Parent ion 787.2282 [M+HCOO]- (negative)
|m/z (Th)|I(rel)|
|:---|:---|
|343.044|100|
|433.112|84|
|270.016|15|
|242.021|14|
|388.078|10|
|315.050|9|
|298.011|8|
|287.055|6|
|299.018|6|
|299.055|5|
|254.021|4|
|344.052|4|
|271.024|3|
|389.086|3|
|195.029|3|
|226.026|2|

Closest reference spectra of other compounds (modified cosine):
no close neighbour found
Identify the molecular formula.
C33H42O19
Structural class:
Flavonoids / Flavonoid glycosides
Inferred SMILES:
CC1OC(OCC2OC(Oc3c(-c4ccc(OCCO)c(OCCO)c4)oc4cc(OCCO)cc(O)c4c3=O)C(O)C(O)C2O)C(O)C(O)C1O
Compound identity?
Troxerutin
Which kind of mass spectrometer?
Orbitrap ID-X, MSn scans merged into one pseudo-MS2
Energy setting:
merged NCE 15/20/40/60
